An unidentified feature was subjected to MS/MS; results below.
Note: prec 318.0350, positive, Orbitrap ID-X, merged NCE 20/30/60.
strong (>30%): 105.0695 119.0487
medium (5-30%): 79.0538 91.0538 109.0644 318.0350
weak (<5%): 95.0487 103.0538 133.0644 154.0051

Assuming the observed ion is [M+H]+, M is 318.0350 - 1.0073 = 317.0277 Da.
37 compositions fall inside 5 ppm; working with C16H12ClNO2S (0.0 ppm; RDBE 11).
Identify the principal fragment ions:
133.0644 C9H9O+, loss of C7H4ClNOS
119.0487 C8H7O+, loss of C8H6ClNOS
105.0695 C8H9+, loss of C8H4ClNO2S
103.0538 C8H7+, loss of C8H6ClNO2S
91.0538 C7H7+, loss of C9H6ClNO2S
79.0538 C6H7+, loss of C10H6ClNO2S
Annotation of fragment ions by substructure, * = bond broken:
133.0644 *CC(=O)c1ccc(C)cc1
119.0487 *C(=O)c1ccc(C)cc1
91.0538 *c1ccc(C)cc1
79.0538 *c1ccc(*)cc1
Our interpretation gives 2-[(5-chloro-1,3-benzoxazol-2-yl)sulfanyl]-1-(4-methylphenyl)ethanone (C16H12ClNO2S): Cc1ccc(C(=O)CSc2nc3cc(Cl)ccc3o2)cc1
